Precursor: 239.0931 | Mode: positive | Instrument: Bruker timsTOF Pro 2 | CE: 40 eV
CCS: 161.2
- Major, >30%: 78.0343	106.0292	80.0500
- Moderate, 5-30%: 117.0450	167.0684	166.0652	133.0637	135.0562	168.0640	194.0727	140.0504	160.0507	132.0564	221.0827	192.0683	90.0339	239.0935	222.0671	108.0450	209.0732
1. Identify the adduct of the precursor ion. [M+H]+
2. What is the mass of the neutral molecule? 238.0855
3. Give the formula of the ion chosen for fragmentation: C13H11N4O+
4. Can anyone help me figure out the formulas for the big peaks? 106.0292 C6H4NO+; 80.0500 C5H6N+; 78.0343 C5H4N+
5. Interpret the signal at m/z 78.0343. C5H4N+
6. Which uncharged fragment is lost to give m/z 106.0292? C7H7N3
7. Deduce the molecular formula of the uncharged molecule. C13H10N4O
8. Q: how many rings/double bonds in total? 11
9. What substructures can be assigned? amide; benzene ring; pyridine; pyrazole
10. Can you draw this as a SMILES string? O=C(Nc1ccc2cn[nH]c2c1)c1cccnc1
